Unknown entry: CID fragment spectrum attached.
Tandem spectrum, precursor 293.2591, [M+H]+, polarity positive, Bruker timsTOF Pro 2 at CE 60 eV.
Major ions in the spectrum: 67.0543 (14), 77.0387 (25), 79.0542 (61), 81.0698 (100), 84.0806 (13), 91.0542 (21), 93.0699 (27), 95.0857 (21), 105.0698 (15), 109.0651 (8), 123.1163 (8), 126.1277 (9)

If [M+H]+ is correct, the neutral compound is 293.2591 - 1.0073 = 292.2518 Da.
3 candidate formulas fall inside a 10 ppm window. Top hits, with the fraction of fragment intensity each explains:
C18H32N2O +1.2 ppm, 100%
C15H33FN2O2 -2.7 ppm, 0%
C11H29FN8 +6.5 ppm, 7%
Fragment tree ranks C18H32N2O first (+1.2 ppm, RDBE 4).
Peak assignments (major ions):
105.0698 C8H9+, loss of C10H24N2O
95.0857 C7H11+, loss of C11H22N2O
93.0699 C7H9+, loss of C11H24N2O
91.0542 C7H7+, loss of C11H26N2O
81.0698 C6H9+, loss of C12H24N2O
79.0542 C6H7+, loss of C12H26N2O
77.0387 C6H5+, loss of C12H28N2O
With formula C18H32N2O, the structure that explains the spectrum is CC(C)=CC1C(C(=O)NC2CCN(C(C)C)CC2)C1(C)C.
